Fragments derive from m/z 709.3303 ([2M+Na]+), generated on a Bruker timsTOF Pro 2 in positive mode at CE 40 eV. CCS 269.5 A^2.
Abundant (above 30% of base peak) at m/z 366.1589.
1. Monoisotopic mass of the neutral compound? 343.1696
2. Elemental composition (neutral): C19H22FN3O2
